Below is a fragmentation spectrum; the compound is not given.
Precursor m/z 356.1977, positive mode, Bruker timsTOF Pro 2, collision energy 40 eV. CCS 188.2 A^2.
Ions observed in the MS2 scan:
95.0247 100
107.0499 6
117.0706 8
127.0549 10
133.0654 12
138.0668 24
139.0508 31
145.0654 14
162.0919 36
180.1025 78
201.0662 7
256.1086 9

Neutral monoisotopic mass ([M+H]+): 356.1977 - 1.0073 = 355.1904 Da
Q: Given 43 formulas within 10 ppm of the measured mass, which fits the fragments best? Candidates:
C13H25N9OS +0.4 ppm, 100%
C20H25N3O3 +2.3 ppm, 100%
C15H26ClN7O +4.8 ppm, 97%
C14H26N7O2P +5.2 ppm, 100%
C13H22FN9O2 +6.7 ppm, 100%
Coverage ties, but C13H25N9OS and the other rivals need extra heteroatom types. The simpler C20H25N3O3 is right (+2.3 ppm; RDBE 10).
Main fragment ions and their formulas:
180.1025 C10H14NO2+, loss of C10H12N2O
162.0919 C10H12NO+, loss of C10H14N2O2
145.0654 C10H9O+, loss of C10H17N3O2
138.0668 C6H8N3O+, loss of C14H18O2
95.0247 C4H3N2O+, loss of C16H23NO2
Fragment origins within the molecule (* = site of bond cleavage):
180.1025 *N1CCOC(c2cccc(O)c2)C1
162.0919 *c1cccc(C2CN(*)CCO2)c1
95.0247 *C(=O)c1ccn(*)n1
Correct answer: O=C(c1ccn(C2CCCCC2)n1)N1CCOC(c2cccc(O)c2)C1 with formula C20H25N3O3
Because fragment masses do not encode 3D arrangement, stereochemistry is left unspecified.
